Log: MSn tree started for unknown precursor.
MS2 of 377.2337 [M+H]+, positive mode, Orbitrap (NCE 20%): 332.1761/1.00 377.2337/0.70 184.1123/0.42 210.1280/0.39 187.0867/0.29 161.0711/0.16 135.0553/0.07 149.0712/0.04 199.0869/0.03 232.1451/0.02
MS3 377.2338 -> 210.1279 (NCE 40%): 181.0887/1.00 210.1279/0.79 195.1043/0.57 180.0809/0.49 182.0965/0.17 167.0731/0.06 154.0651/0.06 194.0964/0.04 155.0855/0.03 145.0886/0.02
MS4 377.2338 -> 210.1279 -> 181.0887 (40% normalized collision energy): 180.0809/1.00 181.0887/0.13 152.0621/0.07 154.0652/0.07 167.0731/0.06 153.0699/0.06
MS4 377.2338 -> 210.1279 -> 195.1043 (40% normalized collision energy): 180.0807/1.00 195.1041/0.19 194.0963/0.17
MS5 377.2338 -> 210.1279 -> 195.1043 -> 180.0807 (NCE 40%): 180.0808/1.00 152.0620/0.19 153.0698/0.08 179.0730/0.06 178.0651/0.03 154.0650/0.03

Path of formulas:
C23H29N4O+ -(C8H13N3O)-> C15H16N+ -(C2H5)-> C13H11N+
C23H29N4O+ -(C8H13N3O)-> C15H16N+ -(CH3)-> C14H13N+ -(CH3)-> C13H10N+
Which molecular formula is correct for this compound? C23H28N4O
Inferred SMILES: CCc1cccc2c(C3CCN(c4ncccc4C(=O)N(C)C)CC3)c[nH]c12
